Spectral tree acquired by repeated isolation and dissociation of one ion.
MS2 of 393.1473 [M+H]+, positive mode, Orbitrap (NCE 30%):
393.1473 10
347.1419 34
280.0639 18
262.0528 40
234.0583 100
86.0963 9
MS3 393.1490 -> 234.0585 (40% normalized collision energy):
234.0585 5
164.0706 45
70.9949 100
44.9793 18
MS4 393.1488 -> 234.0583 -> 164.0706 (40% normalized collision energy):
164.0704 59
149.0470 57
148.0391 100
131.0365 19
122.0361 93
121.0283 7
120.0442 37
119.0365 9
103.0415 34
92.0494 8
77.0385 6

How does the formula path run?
C19H25N2O5S+ -(C7H13NO3)-> C12H12NO2S+
Formula	C19H24N2O5S
Smiles	COc1cccc(-c2nc(CC(=O)NC(CC(C)C)C(=O)O)cs2)c1OC
